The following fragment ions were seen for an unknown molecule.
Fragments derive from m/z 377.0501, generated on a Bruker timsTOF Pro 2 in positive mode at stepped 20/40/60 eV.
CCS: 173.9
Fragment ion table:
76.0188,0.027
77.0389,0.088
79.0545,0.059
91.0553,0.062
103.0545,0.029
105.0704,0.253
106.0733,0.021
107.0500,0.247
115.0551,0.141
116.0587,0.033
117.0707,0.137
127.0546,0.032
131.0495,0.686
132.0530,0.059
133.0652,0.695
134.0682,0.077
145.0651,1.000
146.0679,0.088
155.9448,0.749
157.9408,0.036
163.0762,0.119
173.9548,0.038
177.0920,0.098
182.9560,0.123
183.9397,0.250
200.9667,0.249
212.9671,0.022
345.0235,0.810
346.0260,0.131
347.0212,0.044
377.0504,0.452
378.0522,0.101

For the [M+H]+ case the neutral comes to 377.0501 - 1.0073 = 376.0428 Da.
Elemental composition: C17H17BrN2O3, +1.5 ppm, RDBE 10.
Formulas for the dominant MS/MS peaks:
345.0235 C16H14BrN2O2+, loss of methanol (CH4O)
155.9448 C5H3BrN+, loss of C12H15NO3
145.0651 C10H9O+, loss of C7H9BrN2O2
133.0652 C9H9O+, loss of C8H9BrN2O2
131.0495 C9H7O+, loss of C8H11BrN2O2
Annotation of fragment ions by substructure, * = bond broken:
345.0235 *CC1(NC(=O)c2ncccc2Br)COc2ccccc2C1
155.9448 *c1ncccc1Br
145.0651 *CC1(*)COc2ccccc2C1
133.0652 *C1(*)COc2ccccc2C1
Assigned: 3-bromo-N-[3-(methoxymethyl)-3,4-dihydro-2H-1-benzopyran-3-yl]pyridine-2-carboxamide / C17H17BrN2O3 / COCC1(NC(=O)c2ncccc2Br)COc2ccccc2C1
